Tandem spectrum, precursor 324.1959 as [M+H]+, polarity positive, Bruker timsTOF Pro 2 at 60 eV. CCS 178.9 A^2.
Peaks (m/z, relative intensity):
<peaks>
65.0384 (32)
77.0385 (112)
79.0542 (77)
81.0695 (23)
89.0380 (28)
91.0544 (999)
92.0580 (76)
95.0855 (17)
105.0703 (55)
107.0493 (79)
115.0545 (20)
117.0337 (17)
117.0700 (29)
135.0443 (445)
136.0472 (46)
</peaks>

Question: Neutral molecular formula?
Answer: C21H25NO2
Question: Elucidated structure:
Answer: O=C(O)c1cccc(CNC2(Cc3ccccc3)CCCCC2)c1
